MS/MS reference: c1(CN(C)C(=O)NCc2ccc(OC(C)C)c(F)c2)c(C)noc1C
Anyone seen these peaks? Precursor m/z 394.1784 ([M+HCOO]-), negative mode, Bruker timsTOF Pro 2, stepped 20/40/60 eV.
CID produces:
mz,intensity
95.029,30
111.026,75
138.035,138
153.073,364
196.065,237
197.073,33
239.120,999
348.172,610
